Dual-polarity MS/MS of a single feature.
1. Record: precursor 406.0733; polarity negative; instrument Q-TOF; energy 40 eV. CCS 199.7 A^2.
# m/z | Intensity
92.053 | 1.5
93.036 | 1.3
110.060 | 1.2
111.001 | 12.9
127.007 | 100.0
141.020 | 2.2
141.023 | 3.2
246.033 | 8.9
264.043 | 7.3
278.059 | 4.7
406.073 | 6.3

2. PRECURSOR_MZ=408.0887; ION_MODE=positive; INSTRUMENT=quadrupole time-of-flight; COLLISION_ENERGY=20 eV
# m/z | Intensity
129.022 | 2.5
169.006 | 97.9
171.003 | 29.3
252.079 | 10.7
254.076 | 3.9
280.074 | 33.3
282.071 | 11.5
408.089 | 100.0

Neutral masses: 407.0806 from 406.0733 as [M-H]-, 407.0814 from 408.0887 as [M+H]+.
Q: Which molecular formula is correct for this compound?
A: C19H19Cl2N3O3
Q: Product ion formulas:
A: from the [M+H]+ precursor, 280.074 C14H15ClNO3+; 252.079 C13H15ClNO2+; 169.006 C8H6ClO2+
Q: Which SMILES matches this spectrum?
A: COc1ccc(Cl)cc1C(=O)N1CCC(C(=O)Nc2ccc(Cl)cn2)CC1
